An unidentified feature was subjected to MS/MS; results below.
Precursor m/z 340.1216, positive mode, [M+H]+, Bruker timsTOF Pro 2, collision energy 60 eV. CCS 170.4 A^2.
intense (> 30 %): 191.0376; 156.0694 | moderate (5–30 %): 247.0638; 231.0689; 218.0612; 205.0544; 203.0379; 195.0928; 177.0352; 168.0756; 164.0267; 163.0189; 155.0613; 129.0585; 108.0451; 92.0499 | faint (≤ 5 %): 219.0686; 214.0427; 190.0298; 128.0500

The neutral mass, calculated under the [M+H]+ assumption, is 340.1216 - 1.0073 = 339.1143 Da.
Within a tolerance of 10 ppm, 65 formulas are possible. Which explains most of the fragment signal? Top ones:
C19H18ClN3O +1.4 ppm, 96%
C18H18N3O2P +1.9 ppm, 96%
C17H14FN5O2 +3.5 ppm, 98%
Peak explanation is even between C19H18ClN3O and C17H14FN5O2. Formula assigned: C19H18ClN3O (+1.4 ppm, RDBE 12).
Given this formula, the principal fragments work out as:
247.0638 C13H12ClN2O+, loss of C6H7N
231.0689 C13H12ClN2+, loss of C6H7NO
191.0376 C10H8ClN2+, loss of C9H11NO
155.0613 C10H7N2+, loss of C9H12ClNO
129.0585 C9H7N+, loss of C10H12ClN2O
These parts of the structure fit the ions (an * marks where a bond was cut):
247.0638 *OC1CCN(c2ccnc3ccc(Cl)cc23)C1
231.0689 *C1CCN(c2ccnc3ccc(Cl)cc23)C1
129.0585 *c1ccc2nccc(*)c2c1
Thus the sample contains 6-chloro-4-{3-[(pyridin-4-yl)methoxy]pyrrolidin-1-yl}quinoline (C19H18ClN3O), drawn as Clc1ccc2nccc(N3CCC(OCc4ccncc4)C3)c2c1.
